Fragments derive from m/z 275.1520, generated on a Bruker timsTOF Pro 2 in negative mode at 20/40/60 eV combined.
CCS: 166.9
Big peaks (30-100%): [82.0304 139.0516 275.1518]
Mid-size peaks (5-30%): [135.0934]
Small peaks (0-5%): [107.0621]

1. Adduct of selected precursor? [M-H]-
2. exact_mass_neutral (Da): 276.1586
3. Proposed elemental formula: C14H20N4O2
4. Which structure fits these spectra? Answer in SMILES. CCc1ncnc(CC)c1C(=O)NCC1CNC(=O)C1
